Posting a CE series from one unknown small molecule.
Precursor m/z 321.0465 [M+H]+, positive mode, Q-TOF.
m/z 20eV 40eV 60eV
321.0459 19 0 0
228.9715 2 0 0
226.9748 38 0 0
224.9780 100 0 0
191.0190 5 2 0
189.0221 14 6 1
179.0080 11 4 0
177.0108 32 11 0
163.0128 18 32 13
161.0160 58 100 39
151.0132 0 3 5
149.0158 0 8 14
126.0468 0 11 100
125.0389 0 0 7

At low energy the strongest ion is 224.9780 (C10H6ClO2S+), but at high energy 126.0468 (C10H6+) outgrows it.
fragments: 224.9780 C10H6ClO2S+, 161.0160 C10H6Cl+, 126.0468 C10H6+
formula: C15H13ClN2O2S
smiles: Cc1cc(C)n(S(=O)(=O)c2ccc(Cl)c3ccccc23)n1
name: 1-[(4-chloronaphthalen-1-yl)sulfonyl]-3,5-dimethyl-1H-pyrazole
